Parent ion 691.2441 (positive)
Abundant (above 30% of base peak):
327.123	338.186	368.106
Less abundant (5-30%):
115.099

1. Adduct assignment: [2M+H]+
2. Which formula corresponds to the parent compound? C19H17F2NO3
3. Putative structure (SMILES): O=C(c1ccccc1OC(F)F)N1CCC2(C1)OCc1ccccc12
4. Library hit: 1'-[2-(difluoromethoxy)benzoyl]-3H-spiro[2-benzofuran-1,3'-pyrrolidine]
5. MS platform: Bruker timsTOF Pro 2
6. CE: 60 eV
7. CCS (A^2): 251.3
